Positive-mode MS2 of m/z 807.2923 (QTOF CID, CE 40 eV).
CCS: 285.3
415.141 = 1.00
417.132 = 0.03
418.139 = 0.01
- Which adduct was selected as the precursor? [2M+Na]+
- Empirical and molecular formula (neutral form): C18H24N4O4S
